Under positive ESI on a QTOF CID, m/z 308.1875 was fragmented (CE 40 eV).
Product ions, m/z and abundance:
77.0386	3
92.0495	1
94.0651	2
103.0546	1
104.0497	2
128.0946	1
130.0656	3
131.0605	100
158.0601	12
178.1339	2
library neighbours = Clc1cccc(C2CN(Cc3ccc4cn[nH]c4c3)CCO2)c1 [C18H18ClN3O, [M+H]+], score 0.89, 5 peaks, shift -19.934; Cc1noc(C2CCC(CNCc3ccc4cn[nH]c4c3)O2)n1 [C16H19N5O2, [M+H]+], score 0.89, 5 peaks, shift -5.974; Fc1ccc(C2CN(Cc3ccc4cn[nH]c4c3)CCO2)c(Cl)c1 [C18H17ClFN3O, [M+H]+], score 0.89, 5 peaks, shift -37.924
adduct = [M+H]+
neutral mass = 307.1797
formula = C18H21N5
fragments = 131.0605 C8H7N2+
diagnostic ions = 77.0386 = phenyl
smiles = c1cncc(CN2CCN(Cc3cccc4cn[nH]c34)CC2)c1
